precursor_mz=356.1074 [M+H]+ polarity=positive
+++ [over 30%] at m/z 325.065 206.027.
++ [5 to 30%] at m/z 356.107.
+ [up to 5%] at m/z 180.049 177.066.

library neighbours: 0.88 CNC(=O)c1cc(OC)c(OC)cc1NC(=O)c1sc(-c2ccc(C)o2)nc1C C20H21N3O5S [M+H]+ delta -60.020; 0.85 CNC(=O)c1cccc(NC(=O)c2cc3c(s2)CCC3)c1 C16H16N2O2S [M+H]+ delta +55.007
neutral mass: 355.0991
formula: C18H17N3O3S
groups: amide; benzene ring; furan; thiazole
smiles: CNC(=O)c1ccccc1NC(=O)c1sc(-c2ccc(C)o2)nc1C
instrument: Bruker timsTOF Pro 2
collision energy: 20 eV
ccs: 186.9
